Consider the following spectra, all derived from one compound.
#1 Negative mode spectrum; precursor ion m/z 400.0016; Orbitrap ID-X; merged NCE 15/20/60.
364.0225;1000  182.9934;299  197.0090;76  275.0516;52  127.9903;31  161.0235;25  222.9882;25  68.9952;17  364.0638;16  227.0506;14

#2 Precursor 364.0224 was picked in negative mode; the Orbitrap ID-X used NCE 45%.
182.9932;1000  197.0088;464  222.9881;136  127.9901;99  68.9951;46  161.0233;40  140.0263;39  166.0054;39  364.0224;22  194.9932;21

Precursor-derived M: 365.0322 from 400.0016 as [M+Cl]-, 365.0297 from 364.0224 as [M-H]-.
1. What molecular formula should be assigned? C14H12Cl2F3N3O
2. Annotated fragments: from the [M-H]- precursor, 197.0088 C6H5ClF3N2-, 182.9932 C5H3ClF3N2-, 166.0054 C8H5ClNO-, 68.9951 CF3-
3. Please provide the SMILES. Cc1cccc(NC(=O)Cn2nc(C(F)(F)F)c(Cl)c2C)c1Cl
4. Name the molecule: N-(2-chloro-3-methylphenyl)-2-[4-chloro-5-methyl-3-(trifluoromethyl)-1H-pyrazol-1-yl]acetamide
